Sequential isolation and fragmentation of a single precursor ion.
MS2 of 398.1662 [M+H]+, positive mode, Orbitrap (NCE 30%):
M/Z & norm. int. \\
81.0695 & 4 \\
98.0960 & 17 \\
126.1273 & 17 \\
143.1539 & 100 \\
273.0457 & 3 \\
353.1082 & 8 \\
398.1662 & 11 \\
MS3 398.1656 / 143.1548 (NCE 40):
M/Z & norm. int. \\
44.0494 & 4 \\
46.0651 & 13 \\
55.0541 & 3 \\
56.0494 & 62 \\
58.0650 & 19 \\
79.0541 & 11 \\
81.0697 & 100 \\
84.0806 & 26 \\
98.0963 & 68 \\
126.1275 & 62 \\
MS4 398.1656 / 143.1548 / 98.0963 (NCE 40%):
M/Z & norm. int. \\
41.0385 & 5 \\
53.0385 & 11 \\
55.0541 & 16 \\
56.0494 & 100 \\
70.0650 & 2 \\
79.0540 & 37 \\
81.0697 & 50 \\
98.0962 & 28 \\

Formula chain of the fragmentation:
C17H22F6N3O+, minus C9H3F6NO gives C8H19N2+, minus C2H7N gives C6H12N+
Neutral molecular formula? C17H21F6N3O
Write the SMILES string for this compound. CN(C)C1CCCCC1NC(=O)Nc1cc(C(F)(F)F)cc(C(F)(F)F)c1
